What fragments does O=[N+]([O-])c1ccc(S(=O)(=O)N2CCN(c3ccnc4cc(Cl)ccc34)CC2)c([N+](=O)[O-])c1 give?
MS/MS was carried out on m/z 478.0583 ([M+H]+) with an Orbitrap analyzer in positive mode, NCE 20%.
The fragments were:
mz = [478.0587,246.0793]
relInt = [100,10]
